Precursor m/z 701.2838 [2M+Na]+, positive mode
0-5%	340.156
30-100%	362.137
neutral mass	339.1471
formula	C20H21NO4
precursor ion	C40H42N2NaO8+
fragments	362.137 C20H21NNaO4+
instrument	Bruker timsTOF Pro 2
collision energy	stepped 20/40/60 eV
ccs	296.1
